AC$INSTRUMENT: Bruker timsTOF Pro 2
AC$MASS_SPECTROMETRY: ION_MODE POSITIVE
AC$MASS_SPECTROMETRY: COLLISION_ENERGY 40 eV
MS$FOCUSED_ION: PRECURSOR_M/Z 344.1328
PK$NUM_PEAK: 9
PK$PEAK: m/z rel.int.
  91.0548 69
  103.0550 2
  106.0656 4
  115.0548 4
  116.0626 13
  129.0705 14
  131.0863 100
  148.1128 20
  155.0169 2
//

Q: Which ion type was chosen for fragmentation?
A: [M+H]+
Q: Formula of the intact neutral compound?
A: C19H21NO3S
Q: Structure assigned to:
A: N-[cyclopropyl(phenyl)methyl]-2-(3-methylbenzenesulfonyl)acetamide
Q: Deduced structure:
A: Cc1cccc(S(=O)(=O)CC(=O)NC(c2ccccc2)C2CC2)c1
